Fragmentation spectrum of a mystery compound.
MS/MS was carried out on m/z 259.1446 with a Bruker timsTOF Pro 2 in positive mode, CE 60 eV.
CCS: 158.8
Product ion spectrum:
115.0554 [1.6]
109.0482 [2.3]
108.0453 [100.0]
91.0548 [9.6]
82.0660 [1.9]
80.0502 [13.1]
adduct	[M+H]+
diagnostic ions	91.0548 = benzyl/tropylium
formula	C15H18N2O2
rdbe	8
groups	amide, alcohol, benzene ring
smiles	C(=O)(NC(CO)Cc1ccccc1)c1cc[nH]c1C
name	N-(1-hydroxy-3-phenylpropan-2-yl)-2-methyl-1H-pyrrole-3-carboxamide
